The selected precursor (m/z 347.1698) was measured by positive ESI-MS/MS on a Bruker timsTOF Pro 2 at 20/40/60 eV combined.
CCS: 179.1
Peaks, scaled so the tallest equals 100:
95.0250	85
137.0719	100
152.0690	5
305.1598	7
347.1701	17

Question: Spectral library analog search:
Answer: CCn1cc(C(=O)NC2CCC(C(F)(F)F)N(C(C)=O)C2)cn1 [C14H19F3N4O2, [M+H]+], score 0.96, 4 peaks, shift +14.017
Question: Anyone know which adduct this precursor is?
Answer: [M+H]+
Question: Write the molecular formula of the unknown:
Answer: C15H21F3N4O2
Question: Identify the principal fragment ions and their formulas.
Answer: 305.1598 C13H20F3N4O+, 152.0690 C6H9F3N+
Question: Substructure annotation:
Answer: amide, piperidine, pyrazole, trifluoromethyl
Question: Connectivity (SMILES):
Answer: CC(=O)N1CC(NC(=O)c2cnn(C(C)C)c2)CCC1C(F)(F)F
